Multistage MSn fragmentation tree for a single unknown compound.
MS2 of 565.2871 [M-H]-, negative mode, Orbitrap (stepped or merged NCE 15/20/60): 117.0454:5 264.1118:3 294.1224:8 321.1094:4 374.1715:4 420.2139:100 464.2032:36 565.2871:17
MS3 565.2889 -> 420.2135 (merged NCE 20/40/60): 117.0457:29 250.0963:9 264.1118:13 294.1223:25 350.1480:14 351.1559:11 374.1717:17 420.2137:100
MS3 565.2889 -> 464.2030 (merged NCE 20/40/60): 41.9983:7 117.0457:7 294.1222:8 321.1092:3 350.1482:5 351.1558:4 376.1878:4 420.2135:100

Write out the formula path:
C28H37N8O5- -(C6H11NO3)-> C22H26N7O2-
C28H37N8O5- -(C5H11NO)-> C23H26N7O4-
Formula: C28H38N8O5
Smiles: C(=O)(Nc1ccc(-c2nc(N3CCOCC3)c3cnn(CCCCCCC(=O)NO)c3n2)cc1)N1CCOC(C)C1
Name: HDACs/mTOR Inhibitor 1
